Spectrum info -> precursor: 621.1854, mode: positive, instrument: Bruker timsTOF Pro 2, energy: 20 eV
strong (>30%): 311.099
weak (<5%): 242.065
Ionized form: [2M+H]+. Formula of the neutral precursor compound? C13H15FN4O2S.
